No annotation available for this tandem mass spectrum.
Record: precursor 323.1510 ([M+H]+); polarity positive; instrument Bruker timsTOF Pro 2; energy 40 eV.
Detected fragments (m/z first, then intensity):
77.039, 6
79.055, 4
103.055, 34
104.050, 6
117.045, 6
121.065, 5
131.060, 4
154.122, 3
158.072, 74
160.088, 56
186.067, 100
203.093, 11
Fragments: 186.067 C10H8N3O+, 160.088 C9H10N3+, 158.072 C9H8N3+
Formula: C18H18N4O2
Smiles: Cn1cnc(-c2ccc(C(=O)NC(CO)c3ccccc3)cc2)n1
